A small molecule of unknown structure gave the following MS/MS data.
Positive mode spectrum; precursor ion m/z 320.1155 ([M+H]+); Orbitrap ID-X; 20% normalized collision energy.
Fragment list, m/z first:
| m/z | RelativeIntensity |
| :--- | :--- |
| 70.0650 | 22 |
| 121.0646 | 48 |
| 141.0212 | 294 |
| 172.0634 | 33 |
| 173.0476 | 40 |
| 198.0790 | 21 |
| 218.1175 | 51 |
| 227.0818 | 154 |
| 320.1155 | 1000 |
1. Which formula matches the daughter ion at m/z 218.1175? C13H16NO2+
2. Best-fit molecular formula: C16H18ClN3O2
3. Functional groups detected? amide, benzene ring, pyrazole, aryl chloride
4. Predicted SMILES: c1ccccc1OC(C)C(=O)N1CC(Cn2cc(Cl)cn2)C1
5. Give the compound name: 1-{3-[(4-chloro-1H-pyrazol-1-yl)methyl]azetidin-1-yl}-2-phenoxypropan-1-one
